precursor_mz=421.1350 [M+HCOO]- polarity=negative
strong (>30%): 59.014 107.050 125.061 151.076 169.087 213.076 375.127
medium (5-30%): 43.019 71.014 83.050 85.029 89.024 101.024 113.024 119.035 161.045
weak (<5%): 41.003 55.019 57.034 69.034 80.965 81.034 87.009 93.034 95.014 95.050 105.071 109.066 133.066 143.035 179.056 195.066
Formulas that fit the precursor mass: C16H24O10 (-0.4 ppm), C19H27Cl2FO2 (-1.1 ppm), C13H24F4N4S2 (-2.8 ppm); 54 CHNOPSFCl formulas within 5 ppm. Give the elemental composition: C16H24O10. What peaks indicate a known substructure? 113.024 = hexuronic-acid or hexose ring fragment; 59.014 = acetate or sugar cross-ring ion. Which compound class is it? Lipids and lipid-like molecules > Prenol lipids > Terpene glycosides. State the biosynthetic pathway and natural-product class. Terpenoids / Monoterpenoids. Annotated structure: C1(OC2OC(CO)C(O)C(O)C2O)OC=C(C(=O)O)C2CCC(C)(O)C12. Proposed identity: Mussaenosidic acid. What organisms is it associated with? Cistanche tubulosa, Cistanche phelypaea, among others. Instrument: Orbitrap ID-X, MSn scans merged into one pseudo-MS2. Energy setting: stepped or merged NCE 15/20/40/60.
